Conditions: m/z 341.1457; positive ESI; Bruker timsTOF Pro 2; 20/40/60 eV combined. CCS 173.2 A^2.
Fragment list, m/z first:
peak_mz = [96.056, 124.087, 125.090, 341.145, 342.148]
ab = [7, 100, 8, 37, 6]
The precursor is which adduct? [M+H]+. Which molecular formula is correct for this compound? C13H15F3N8. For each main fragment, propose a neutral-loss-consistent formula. 124.087 C6H10N3+; 96.056 C4H6N3+. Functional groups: pyrimidine, trifluoromethyl. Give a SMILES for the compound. Cc1cc(NCCCc2ncnn2C)n2nc(C(F)(F)F)nc2n1.
